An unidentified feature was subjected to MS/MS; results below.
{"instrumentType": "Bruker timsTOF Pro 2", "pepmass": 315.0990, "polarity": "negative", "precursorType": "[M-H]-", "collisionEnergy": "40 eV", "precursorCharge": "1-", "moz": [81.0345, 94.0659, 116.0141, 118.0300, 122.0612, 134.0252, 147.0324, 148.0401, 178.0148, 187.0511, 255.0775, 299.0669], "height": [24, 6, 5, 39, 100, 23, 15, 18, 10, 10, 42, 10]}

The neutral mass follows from [M-H]- as 315.0990 + 1.0073 = 316.1063 Da.
Neutral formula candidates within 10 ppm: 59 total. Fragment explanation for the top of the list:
C9H16N8O3S -1.0 ppm, 100%
C16H16N2O5 +1.1 ppm, 100%
C10H17N6O4P +4.4 ppm, 100%
Parsimony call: C16H16N2O5 (+1.1 ppm, RDBE 10) beats C9H16N8O3S, which covers the fragments equally but needs more heteroatom kinds.
Explained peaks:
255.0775 C14H11N2O3-, loss of C2H4O2
178.0148 C8H4NO4-, loss of C8H11NO
148.0401 C8H6NO2-, loss of C8H9NO3
147.0324 C8H5NO2-, loss of C8H10NO3
134.0252 C7H4NO2-, loss of C9H11NO3
122.0612 C7H8NO-, loss of C9H7NO4
118.0300 C7H4NO-, loss of C9H11NO4
Observed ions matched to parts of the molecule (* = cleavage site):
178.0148 *Oc1cc(NC(*)=O)ccc1C(=O)O
148.0401 *C(=O)c1oc(C2CC2)nc1C
122.0612 *c1oc(C2CC2)nc1C
118.0300 *Nc1ccc(*)c(OC)c1
Correct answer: COc1cc(NC(=O)c2oc(C3CC3)nc2C)ccc1C(=O)O with formula C16H16N2O5
